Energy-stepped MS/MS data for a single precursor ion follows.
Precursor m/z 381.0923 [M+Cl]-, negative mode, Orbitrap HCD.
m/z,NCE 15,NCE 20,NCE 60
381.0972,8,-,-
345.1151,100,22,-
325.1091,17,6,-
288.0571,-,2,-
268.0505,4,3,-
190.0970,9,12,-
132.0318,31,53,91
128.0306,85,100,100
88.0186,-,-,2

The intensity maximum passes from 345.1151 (C17H15F2N4O2-) at low energy to 128.0306 (C6H4F2N-) at high energy.
fragments: 345.1151 C17H15F2N4O2-; 325.1091 C17H14FN4O2-; 190.0970 C10H12N3O-; 128.0306 C6H4F2N-
formula: C17H16F2N4O2
smiles: c1(CN(C)C)noc2ccc(NC(=O)Nc3c(F)cccc3F)cc12
